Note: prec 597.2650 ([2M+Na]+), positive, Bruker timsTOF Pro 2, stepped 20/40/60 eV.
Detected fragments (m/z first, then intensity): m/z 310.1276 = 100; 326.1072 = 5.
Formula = C14H17N5O2
Precursor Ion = C28H34N10NaO4+
